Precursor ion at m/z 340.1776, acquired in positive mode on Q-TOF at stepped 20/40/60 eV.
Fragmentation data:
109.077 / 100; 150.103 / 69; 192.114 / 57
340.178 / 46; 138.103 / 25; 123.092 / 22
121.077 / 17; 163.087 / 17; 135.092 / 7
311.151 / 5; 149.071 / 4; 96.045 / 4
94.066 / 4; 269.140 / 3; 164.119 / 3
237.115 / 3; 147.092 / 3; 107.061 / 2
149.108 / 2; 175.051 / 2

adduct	[M+H]+
formula	C18H21N5O2
smiles	Cn1ncc(C2CNCC2c2nc(-c3ccccc3OC)no2)c1C
